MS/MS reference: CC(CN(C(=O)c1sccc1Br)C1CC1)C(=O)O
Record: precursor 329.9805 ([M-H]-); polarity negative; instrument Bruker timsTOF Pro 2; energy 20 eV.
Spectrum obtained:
160.906 [999]
243.938 [75]
243.943 [171]
329.981 [24]
Collision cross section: 186.9
